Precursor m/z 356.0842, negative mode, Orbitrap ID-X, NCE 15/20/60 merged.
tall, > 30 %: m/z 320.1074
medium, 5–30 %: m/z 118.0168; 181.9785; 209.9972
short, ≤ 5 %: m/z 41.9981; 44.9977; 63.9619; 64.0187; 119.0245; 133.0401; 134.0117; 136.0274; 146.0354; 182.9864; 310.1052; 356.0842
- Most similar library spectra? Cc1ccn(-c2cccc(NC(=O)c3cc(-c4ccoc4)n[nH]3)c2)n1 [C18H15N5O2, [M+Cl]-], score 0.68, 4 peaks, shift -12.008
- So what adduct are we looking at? [M+Cl]-
- Mass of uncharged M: 321.1147
- What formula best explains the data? C15H19N3O3S
- What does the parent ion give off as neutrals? ClH (hydrogen chloride) to 320.1074
- SMILES: Cc1noc2ncc(S(=O)(=O)NCCC3=CCCCC3)cc12
